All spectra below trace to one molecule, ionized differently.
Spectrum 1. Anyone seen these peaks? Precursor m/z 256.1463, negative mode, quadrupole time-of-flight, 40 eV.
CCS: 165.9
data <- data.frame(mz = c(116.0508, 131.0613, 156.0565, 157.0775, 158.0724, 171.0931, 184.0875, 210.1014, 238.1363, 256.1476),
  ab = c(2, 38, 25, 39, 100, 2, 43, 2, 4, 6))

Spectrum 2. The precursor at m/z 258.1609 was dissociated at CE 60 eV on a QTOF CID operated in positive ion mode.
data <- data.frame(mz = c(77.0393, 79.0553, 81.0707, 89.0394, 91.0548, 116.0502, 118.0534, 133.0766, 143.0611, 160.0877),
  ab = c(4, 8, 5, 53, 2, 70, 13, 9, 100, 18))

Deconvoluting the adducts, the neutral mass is 257.1536 from 256.1463 as [M-H]-; 257.1536 from 258.1609 as [M+H]+.
Question: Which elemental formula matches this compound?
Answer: C15H19N3O
Question: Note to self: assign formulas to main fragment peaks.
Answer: from the [M+H]+ precursor, 160.0877 C9H10N3+; 143.0611 C9H7N2+; 81.0707 C6H9+; 79.0553 C6H7+; 77.0393 C6H5+
Question: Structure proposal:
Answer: N(c1ncnc2cc(C)ccc12)C1CCC(O)CC1
